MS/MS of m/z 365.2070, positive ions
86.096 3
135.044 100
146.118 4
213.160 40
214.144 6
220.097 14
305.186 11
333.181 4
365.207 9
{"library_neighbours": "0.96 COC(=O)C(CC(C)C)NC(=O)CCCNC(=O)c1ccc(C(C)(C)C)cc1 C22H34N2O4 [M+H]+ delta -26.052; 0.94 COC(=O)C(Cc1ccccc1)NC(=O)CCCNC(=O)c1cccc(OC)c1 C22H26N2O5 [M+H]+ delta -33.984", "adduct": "[M+H]+", "neutral_mass": "364.1998", "formula": "C19H28N2O5", "smiles": "C(=O)(OC)C(CC(C)C)NC(=O)CCCNC(=O)c1ccc(OC)cc1", "name": "methyl N-(4-(((4-methoxyphenyl)carbonyl)amino)butanoyl)leucinate", "instrument": "Orbitrap ID-X", "collision_energy": "NCE 20%"}
